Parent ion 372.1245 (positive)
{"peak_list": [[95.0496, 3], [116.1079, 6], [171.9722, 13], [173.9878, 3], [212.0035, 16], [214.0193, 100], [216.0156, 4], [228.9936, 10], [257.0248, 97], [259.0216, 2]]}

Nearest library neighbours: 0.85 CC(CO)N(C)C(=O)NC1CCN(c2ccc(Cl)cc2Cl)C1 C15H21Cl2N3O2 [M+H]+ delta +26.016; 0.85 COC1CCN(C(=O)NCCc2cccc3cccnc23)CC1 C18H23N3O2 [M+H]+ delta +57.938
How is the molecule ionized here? [M+H]+
Deduce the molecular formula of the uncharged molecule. C17H23Cl2N3O2
Formula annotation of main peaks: 257.0248 C11H11Cl2N2O+; 228.9936 C9H7Cl2N2O+; 214.0193 C10H10Cl2N+; 212.0035 C10H8Cl2N+; 171.9722 C7H4Cl2N+; 116.1079 C6H14NO+; 95.0496 C6H7O+
Which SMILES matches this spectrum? CC(C)(O)C1CN(C(=O)NC2CCN(c3ccc(Cl)cc3Cl)C2)C1
Substance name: N-[1-(2,4-dichlorophenyl)pyrrolidin-3-yl]-3-(2-hydroxypropan-2-yl)azetidine-1-carboxamide
Instrument: Bruker timsTOF Pro 2
Collision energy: 40 eV
CCS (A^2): 189.4
